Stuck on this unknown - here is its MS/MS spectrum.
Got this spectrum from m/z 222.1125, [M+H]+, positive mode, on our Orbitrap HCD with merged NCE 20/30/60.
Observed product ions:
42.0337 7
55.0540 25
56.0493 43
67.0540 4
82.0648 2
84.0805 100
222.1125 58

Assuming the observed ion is [M+H]+, M is 222.1125 - 1.0073 = 221.1052 Da.
Searched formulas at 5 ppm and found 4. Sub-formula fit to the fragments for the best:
C12H15NO3 +0.1 ppm, 100%
C10H17F2NS +1.1 ppm, 100%
C7H16ClN5O +4.0 ppm, 100%
C6H16N5O2P +4.8 ppm, 100%
Candidate C12H15NO3 preferred (+0.1 ppm, RDBE 6); candidates such as C10H17F2NS achieve the same coverage only with more heteroatom kinds.
Which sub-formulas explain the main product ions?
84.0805 C5H10N+, loss of C7H6O3; tetrahydropyridinium (piperidine type)
67.0540 C5H7+, loss of C7H9NO3
56.0493 C3H6N+, loss of C9H10O3
55.0540 C4H7+, loss of C8H9NO3
42.0337 C2H4N+, loss of C10H12O3
Pieces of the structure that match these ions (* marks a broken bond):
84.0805 *C1CCNCC1
Verdict: 4-(4-piperidinyloxy)benzoic acid, formula C12H15NO3, SMILES O=C(O)c1ccc(OC2CCNCC2)cc1.
